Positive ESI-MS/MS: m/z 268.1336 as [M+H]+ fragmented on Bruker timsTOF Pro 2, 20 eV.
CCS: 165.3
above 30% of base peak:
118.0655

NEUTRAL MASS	267.1259
FORMULA	C17H17NO2
SMILES	CCc1ccc(C(=O)OC2CCc3cccnc32)cc1
